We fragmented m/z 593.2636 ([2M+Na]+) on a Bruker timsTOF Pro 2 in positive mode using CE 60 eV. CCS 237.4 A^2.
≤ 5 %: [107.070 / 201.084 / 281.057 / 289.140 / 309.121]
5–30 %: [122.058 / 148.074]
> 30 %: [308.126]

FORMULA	C17H19NO3
FRAGMENTS	308.126 C17H19NNaO3+; 148.074 C7H11NNaO+; 122.058 C5H9NNaO+
SMILES	O=C(COc1ccc2ccccc2c1)N1CCCC(O)C1
